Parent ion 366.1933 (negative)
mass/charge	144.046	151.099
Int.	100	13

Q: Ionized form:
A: [M-H]-
Q: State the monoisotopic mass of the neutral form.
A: 367.2008
Q: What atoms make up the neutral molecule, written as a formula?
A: C20H25N5O2
Q: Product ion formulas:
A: 151.099 C7H11N4-, 144.046 C9H6NO-
Q: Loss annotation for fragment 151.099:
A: C13H13NO2
Q: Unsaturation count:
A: 11
Q: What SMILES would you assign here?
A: CCn1cnnc1C1CCN(C(=O)Cc2c[nH]c3ccc(OC)cc23)CC1
Q: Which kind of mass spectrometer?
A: Orbitrap ID-X
Q: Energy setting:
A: 60% (normalized)
